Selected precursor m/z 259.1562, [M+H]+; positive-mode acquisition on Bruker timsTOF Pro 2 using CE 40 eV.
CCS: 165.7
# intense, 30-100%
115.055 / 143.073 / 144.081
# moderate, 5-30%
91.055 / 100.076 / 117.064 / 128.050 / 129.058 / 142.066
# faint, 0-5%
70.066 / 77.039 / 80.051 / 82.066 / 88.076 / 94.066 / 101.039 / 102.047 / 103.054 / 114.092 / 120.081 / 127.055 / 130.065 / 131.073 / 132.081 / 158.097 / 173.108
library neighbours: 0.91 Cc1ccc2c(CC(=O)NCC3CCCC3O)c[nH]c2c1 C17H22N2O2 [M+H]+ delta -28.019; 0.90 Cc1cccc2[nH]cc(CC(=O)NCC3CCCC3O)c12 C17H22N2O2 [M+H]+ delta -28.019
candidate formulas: C11H19FN4O2 (-1.1 ppm), C12H23N2O2P (-3.1 ppm), C14H18N4O (+3.3 ppm), C7H15FN10 (+9.3 ppm); 11 CHNOPSFCl formulas within 10 ppm
formula: C14H18N4O
precursor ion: C14H19N4O+
fragments: 100.076 C5H10NO+; 91.055 C7H7+
smiles: Cc1ccc(-n2cc(CN3CCOCC3)nn2)cc1
